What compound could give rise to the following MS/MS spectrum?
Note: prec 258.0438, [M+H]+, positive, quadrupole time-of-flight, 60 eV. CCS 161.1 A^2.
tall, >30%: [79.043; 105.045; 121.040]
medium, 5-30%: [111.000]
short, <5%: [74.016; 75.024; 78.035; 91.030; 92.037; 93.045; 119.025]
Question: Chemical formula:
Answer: C13H8ClN3O
Question: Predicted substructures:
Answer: benzene ring, pyridine, aryl chloride
Question: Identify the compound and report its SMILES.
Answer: c1(-c2ccc(Cl)cc2)nc(-c2ccncc2)no1
